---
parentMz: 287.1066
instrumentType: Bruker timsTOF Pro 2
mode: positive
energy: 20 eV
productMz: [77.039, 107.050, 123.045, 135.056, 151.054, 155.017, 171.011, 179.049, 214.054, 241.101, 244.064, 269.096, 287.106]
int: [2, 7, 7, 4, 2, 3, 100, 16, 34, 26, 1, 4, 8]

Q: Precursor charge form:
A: [M+H]+
Q: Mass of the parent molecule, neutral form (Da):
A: 286.0987
Q: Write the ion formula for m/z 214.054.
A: C9H12NO3S+
Q: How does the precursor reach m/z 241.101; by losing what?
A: CH2O2
Q: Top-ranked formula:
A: C12H18N2O4S
Q: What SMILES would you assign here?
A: COc1ccc(S(=O)(=O)NC(C)C(=O)N(C)C)cc1
